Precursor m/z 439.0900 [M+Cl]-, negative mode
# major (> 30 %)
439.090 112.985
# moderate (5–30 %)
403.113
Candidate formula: C20H21FN2O4S
Observed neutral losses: ClH (hydrogen chloride) to 403.113
Write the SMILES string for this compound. COCCCNC(=O)Cn1cc(S(=O)(=O)c2ccc(F)cc2)c2ccccc21
Instrument: Orbitrap ID-X
Which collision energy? NCE 15
